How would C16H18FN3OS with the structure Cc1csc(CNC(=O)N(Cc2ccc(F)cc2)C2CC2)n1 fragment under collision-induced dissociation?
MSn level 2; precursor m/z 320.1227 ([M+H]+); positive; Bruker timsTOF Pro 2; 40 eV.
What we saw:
strong: 109.045 [C7H6F+] 112.022 [C5H6NS+] | medium: 155.028 [C6H7N2OS+] | weak: 72.003 83.029
